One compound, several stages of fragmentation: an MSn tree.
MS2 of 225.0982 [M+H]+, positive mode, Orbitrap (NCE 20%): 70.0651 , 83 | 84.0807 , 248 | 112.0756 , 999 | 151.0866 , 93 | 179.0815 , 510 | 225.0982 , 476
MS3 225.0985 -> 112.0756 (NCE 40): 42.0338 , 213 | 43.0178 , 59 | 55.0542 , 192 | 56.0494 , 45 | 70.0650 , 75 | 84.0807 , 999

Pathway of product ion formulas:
C9H13N4O3+ -(C3H3N3O2)-> C6H10NO+
1. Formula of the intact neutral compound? C9H12N4O3
2. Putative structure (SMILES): O=C(O)c1cn(CC(=O)N2CCCC2)nn1
